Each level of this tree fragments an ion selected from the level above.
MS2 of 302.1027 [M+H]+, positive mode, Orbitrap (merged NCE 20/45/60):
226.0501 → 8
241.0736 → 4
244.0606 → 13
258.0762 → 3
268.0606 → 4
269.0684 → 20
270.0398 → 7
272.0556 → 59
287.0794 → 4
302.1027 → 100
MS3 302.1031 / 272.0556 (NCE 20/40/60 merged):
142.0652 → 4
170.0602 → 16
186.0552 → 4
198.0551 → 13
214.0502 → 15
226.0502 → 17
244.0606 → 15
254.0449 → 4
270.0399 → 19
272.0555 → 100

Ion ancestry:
C16H16NO5+, minus C2H6 gives C14H10NO5+
Composition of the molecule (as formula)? C16H15NO5
Write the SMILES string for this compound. Oc1cccc2c(=O)c3c(O)c(OC)c(OC)cc3n(C)c12
What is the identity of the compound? 1,5-dihydroxy-2,3-dimethoxy-10-methyl-9-acridone
